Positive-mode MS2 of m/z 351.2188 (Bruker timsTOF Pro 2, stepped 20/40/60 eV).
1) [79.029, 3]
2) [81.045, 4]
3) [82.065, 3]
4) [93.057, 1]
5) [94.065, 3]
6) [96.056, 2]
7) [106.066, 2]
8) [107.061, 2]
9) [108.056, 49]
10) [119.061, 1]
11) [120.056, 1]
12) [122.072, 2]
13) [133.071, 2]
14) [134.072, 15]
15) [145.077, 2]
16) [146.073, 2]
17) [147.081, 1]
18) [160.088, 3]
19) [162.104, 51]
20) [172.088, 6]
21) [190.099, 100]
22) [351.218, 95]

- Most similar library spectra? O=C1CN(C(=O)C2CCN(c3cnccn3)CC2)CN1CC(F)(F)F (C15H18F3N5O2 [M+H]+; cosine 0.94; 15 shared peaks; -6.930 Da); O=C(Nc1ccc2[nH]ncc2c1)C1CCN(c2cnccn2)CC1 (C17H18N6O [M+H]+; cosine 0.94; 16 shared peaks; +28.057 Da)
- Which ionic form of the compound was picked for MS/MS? [M+H]+
- Monoisotopic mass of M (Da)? 350.2107
- Possible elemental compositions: C13H28ClFN8 (+1.6 ppm), C21H26N4O (+2.5 ppm), C11H27FN10S (-2.8 ppm), C13H27F5N4O (+2.9 ppm), C14H23FN10 (+6.9 ppm); 26 CHNOPSFCl formulas within 10 ppm
- Top-ranked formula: C21H26N4O
- Give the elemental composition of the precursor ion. C21H27N4O+
- Assign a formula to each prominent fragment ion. 190.099 C10H12N3O+, 172.088 C10H10N3+, 162.104 C9H12N3+, 134.072 C7H8N3+, 108.056 C5H6N3+
- Enter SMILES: C1CC(C(=O)N(CC2CCC2)c2ccccc2)CCN1c1cnccn1
